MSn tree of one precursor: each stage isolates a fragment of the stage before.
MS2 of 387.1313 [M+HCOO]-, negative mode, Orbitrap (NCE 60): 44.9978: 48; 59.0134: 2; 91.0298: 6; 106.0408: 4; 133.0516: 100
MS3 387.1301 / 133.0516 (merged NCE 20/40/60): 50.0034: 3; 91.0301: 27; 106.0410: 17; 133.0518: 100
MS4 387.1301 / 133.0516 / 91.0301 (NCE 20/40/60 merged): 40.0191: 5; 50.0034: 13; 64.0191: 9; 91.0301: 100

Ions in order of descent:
C18H19N4O6-, minus C12H14O6 gives C6H5N4-, minus CH2N2 gives C5H3N2-
Q: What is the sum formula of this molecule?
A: C17H18N4O4
Q: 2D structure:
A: c1cc2c(N)ncnc2n1C1OC(C(O)c2ccccc2)C(O)C1O
